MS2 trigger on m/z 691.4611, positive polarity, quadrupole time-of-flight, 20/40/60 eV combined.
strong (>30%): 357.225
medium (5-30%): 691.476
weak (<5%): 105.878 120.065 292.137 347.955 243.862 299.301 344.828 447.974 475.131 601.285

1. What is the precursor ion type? [2M+Na]+
2. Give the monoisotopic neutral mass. 334.2369
3. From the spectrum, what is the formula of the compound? C18H30N4O2
4. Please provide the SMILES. c1(C(C)C)cc(C(=O)NCC2(N3CCCCC3)CCOCC2)n[nH]1
